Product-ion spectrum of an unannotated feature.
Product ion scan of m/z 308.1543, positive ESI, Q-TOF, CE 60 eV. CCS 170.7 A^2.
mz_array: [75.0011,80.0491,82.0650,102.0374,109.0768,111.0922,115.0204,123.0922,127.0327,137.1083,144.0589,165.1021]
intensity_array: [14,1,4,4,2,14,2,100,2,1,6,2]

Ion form [M+H]+; neutral M computed as 308.1543 - 1.0073 = 307.1470.
Elemental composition C14H21N5OS (+1.1 ppm, RDBE 7), picked from 23 formulas within 10 ppm.
Main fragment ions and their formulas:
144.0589 C5H10N3S+, loss of C9H12N2O
123.0922 C7H11N2+, loss of C7H11N3OS
111.0922 C6H11N2+, loss of C8H11N3OS
All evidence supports C14H21N5OS with the connectivity CCCc1nnc(NC(=O)CCc2c(C)nn(C)c2C)s1.
